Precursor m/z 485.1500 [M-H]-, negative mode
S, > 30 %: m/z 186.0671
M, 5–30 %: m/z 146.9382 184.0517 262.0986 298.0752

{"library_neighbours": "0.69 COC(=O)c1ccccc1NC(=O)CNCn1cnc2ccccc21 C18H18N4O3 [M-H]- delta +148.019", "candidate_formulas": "C26H23ClN6O2 (+0.4 ppm), C17H27N8O5PS (+2.1 ppm), C29H27O5P (-4.8 ppm); 199 CHNOPSFCl formulas within 5 ppm", "formula": "C26H23ClN6O2", "fragments": "298.0752 C16H13ClN3O-; 262.0986 C16H12N3O-; 186.0671 C10H8N3O-", "rdbe": "18", "smiles": "O=C(Nc1ccc(C2=NCCN2)cc1)c1ccc(C(=O)Nc2ccc(C3=NCCN3)cc2)c(Cl)c1", "name": "Wander", "instrument": "Orbitrap ID-X", "collision_energy": "NCE 45"}
